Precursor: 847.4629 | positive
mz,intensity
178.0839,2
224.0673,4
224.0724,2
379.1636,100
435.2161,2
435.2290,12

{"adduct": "[2M+Na]+", "formula": "C24H32N2O4", "smiles": "CC(=O)N1Cc2ccccc2CC1C(=O)N1CC2CCCC2(C(=O)OC(C)(C)C)C1", "instrument": "Bruker timsTOF Pro 2", "collision_energy": "60 eV", "ccs": "286.3"}
